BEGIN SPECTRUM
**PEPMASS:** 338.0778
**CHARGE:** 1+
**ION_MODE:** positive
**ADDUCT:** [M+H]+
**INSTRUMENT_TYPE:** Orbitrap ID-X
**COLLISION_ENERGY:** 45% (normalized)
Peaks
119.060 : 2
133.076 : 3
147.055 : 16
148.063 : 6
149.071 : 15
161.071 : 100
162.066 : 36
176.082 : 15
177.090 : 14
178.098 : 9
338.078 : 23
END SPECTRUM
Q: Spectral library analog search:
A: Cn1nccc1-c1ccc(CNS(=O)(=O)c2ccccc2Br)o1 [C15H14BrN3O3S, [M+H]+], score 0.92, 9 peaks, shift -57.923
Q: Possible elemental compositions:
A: C12H14F3N3O3S (-0.8 ppm), C14H15ClF3NO3 (+3.8 ppm), C20H16ClNS (+3.9 ppm); 44 CHNOPSFCl formulas within 5 ppm
Q: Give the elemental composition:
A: C12H14F3N3O3S
Q: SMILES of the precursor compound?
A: Cn1nccc1-c1ccc(CNS(=O)(=O)CCC(F)(F)F)o1
